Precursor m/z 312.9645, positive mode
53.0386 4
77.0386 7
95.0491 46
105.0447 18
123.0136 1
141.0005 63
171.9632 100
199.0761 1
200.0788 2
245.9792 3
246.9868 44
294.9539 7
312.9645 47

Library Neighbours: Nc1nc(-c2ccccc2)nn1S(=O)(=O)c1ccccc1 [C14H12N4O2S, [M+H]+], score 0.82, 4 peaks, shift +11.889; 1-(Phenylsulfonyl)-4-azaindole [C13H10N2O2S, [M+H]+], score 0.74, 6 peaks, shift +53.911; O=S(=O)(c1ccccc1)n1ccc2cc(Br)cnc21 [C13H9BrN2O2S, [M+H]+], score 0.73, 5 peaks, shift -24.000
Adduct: [M+H]+
Formula: C11H9BrN2O2S
Fragments: 294.9539 C11H8BrN2OS+, 171.9632 C5H5BrN2+, 141.0005 C6H5O2S+
Diagnostic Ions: 77.0386 = phenyl
Smiles: O=S(=O)(Nc1ccc(Br)cn1)c1ccccc1
Name: N-(5-bromopyridin-2-yl)benzenesulfonamide
Instrument: Orbitrap ID-X
Collision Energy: NCE 30%
